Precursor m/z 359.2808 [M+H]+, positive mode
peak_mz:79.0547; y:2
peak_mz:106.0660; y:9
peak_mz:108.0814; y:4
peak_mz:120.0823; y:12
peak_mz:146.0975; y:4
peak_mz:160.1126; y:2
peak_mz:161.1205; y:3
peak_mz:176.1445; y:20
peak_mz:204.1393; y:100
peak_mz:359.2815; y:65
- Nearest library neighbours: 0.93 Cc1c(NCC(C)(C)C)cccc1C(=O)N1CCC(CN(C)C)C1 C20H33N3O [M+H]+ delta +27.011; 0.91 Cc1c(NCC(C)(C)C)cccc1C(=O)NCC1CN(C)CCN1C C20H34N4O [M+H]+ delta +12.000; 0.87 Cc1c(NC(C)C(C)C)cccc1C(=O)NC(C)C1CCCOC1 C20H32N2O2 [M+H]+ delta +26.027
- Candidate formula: C21H34N4O
- Which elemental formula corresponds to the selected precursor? C21H35N4O+
- Peak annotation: 204.1393 C13H18NO+; 176.1445 C12H18N+; 161.1205 C11H15N+; 146.0975 C10H12N+; 120.0823 C8H10N+; 108.0814 C7H10N+; 106.0660 C7H8N+
- Structure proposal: Cc1c(NCC(C)(C)C)cccc1C(=O)N1CCN(C2CCNC2)CC1
- Instrument: Bruker timsTOF Pro 2
- Energy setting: stepped 20/40/60 eV
- CCS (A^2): 204.3
